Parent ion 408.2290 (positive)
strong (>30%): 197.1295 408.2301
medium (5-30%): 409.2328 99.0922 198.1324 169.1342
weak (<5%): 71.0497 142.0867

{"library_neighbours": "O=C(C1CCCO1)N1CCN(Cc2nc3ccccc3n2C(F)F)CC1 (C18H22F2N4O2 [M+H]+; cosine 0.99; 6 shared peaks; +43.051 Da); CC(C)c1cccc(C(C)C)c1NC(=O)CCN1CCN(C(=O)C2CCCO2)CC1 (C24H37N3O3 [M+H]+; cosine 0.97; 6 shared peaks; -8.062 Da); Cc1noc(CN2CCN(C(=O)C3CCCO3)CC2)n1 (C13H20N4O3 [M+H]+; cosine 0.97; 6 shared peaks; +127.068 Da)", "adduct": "[M+H]+", "formula": "C24H29N3O3", "fragments": "197.1295 C10H17N2O2+; 169.1342 C9H17N2O+; 99.0922 C5H11N2+", "groups": "amide, tertiary amine, benzene ring, piperazine", "smiles": "O=C(CCN1CCN(C(=O)C2CCCO2)CC1)Nc1ccccc1-c1ccccc1", "name": "N-{[1,1'-biphenyl]-2-yl}-3-[4-(oxolane-2-carbonyl)piperazin-1-yl]propanamide", "instrument": "Bruker timsTOF Pro 2", "collision_energy": "20/40/60 eV combined", "ccs": "205.6"}
